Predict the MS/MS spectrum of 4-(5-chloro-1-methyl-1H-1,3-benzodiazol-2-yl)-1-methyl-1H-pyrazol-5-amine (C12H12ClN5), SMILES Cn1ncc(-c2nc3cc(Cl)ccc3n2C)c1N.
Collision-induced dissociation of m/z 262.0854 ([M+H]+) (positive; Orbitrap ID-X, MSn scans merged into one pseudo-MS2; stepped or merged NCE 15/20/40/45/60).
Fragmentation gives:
[262.0856,1000] C12H13ClN5+
[245.0589,95] C12H10ClN4+
[206.0481,88]
[179.0372,68]
[190.0167,61]
[230.0356,56] C11H7ClN4+
[246.0544,53] C11H9ClN5+
[191.0374,53]
